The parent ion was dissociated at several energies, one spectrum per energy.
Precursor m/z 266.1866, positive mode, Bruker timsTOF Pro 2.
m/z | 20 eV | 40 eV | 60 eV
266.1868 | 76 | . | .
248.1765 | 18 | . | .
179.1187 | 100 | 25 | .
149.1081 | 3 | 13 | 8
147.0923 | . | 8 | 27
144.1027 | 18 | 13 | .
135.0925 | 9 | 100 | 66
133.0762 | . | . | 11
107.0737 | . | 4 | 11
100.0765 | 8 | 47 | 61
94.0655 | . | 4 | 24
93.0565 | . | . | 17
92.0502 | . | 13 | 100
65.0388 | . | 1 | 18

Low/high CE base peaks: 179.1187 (C10H15N2O+) / 92.0502 (C6H6N+).
Q: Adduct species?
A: [M+H]+
Q: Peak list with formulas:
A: 248.1765 C14H22N3O+, 179.1187 C10H15N2O+, 149.1081 C9H13N2+, 147.0923 C9H11N2+, 144.1027 C7H14NO2+, 135.0925 C8H11N2+, 133.0762 C8H9N2+, 107.0737 C7H9N+
Q: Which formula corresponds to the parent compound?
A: C14H23N3O2
Q: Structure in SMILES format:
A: Cc1cccc(N(C)CC(O)CN2CCOCC2)n1
